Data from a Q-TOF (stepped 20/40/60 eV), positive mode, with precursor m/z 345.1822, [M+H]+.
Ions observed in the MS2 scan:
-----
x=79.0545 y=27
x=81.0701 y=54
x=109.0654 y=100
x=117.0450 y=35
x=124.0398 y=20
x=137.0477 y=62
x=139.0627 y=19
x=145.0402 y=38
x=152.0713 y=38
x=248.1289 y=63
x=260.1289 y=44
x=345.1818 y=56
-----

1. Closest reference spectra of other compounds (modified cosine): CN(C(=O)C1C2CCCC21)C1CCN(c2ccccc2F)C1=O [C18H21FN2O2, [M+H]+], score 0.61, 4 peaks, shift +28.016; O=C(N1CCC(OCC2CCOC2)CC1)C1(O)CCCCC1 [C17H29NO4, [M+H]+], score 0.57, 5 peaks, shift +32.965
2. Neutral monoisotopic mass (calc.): 344.1736
3. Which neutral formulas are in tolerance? C12H30ClN4O3P (+1.5 ppm), C10H29N6O3PS (-3.0 ppm), C19H24N2O4 (+3.8 ppm); 52 CHNOPSFCl formulas within 10 ppm
4. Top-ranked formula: C19H24N2O4
5. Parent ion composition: C19H25N2O4+
6. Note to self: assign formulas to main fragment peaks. 260.1289 C15H18NO3+, 248.1289 C14H18NO3+, 137.0477 C7H7NO2+, 109.0654 C7H9O+, 81.0701 C6H9+
7. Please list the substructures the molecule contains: amide, methoxy, benzene ring
8. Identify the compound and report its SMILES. COc1ccc(NC(=O)C2C3CCCC32)cc1OCC(=O)NC1CC1
